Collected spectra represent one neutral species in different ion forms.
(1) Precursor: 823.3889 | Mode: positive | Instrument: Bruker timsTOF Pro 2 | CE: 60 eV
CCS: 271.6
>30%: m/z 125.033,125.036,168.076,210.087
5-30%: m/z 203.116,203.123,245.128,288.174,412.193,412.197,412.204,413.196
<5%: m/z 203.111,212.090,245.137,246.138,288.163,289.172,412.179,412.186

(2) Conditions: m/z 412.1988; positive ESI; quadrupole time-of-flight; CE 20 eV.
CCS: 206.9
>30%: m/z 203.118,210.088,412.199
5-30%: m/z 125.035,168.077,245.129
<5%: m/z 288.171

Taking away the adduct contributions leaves 411.1908 from 823.3889 as [2M+H]+; 411.1915 from 412.1988 as [M+H]+.
formula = C21H25N5O4
fragments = from the [2M+H]+ precursor, 245.128 C14H17N2O2+, 210.087 C9H12N3O3+, 203.116 C12H15N2O+, 168.076 C7H10N3O2+, 125.036 C5H5N2O2+
smiles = COc1cccc(-n2nc(C)c(C3COCCN3C(=O)c3cn(C)c(=O)[nH]3)c2C)c1
